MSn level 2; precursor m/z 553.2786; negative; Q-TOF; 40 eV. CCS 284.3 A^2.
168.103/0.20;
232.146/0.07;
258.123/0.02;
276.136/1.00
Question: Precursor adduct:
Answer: [2M-H]-
Question: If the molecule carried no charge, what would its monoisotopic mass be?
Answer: 277.1426
Question: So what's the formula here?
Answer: C14H19N3O3
Question: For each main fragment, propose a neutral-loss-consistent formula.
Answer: 276.136 C14H18N3O3-; 232.146 C13H18N3O-; 168.103 C9H14NO2-
Question: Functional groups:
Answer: carboxylic acid; amide; pyrrolidine; pyrazole
Question: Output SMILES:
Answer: Cc1[nH]ncc1C(=O)N1C(C(=O)O)CC2CCCCC21
